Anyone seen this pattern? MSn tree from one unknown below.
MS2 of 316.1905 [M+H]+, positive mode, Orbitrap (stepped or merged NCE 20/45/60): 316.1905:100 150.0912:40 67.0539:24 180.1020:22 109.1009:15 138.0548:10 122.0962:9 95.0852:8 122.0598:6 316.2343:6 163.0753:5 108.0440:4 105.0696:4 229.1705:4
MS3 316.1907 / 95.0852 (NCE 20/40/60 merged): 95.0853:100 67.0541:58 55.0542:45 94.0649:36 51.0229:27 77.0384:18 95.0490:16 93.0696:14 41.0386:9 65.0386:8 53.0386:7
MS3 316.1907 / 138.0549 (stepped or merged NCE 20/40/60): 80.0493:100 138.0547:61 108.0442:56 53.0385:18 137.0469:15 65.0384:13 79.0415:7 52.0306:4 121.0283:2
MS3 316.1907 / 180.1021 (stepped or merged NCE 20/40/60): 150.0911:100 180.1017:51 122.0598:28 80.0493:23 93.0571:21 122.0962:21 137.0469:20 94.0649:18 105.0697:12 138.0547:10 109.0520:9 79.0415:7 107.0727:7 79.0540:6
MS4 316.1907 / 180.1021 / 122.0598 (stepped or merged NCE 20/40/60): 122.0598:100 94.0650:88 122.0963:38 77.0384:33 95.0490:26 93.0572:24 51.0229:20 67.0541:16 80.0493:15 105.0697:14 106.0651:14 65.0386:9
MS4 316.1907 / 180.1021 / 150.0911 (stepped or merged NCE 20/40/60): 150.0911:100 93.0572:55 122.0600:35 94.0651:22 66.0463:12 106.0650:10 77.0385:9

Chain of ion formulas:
C19H26NO3+, minus C12H15NO3 gives C7H11+
C19H26NO3+, minus C12H18O gives C7H8NO2+
C19H26NO3+, minus C9H12O gives C10H14NO2+, minus C3H6O gives C7H8NO+
C19H26NO3+, minus C9H12O gives C10H14NO2+, minus CH2O gives C9H12NO+
formula	C19H25NO3
smiles	CCCc1cc2c(cc1NC(=O)CC1CC3CCC1C3)OCO2
name	2-bicyclo[2.2.1]hept-2-yl-N-(6-propyl-1,3-benzodioxol-5-yl)acetamide
